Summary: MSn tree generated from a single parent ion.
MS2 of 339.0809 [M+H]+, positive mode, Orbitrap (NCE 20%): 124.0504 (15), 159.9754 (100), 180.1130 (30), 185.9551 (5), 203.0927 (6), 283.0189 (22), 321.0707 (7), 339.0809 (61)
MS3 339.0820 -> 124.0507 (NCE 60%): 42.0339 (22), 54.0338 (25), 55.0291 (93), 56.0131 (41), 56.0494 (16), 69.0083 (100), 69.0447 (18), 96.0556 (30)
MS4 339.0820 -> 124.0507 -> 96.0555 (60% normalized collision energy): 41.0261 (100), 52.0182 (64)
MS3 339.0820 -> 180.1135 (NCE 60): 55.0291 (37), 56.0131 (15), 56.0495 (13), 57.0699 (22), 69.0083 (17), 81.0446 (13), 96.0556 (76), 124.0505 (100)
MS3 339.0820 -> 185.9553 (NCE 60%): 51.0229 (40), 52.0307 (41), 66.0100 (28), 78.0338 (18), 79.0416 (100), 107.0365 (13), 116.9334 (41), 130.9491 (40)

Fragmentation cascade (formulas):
C14H20BrN4O+ -(C9H14BrN)-> C5H6N3O+ -(CO)-> C4H6N3+
C14H20BrN4O+ -(C5H6BrN)-> C9H14N3O+
C14H20BrN4O+ -(C8H15N3)-> C6H5BrNO+
1. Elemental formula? C14H19BrN4O
2. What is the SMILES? CCC(C)n1nc(NC(=O)c2cc(Br)cn2C)cc1C
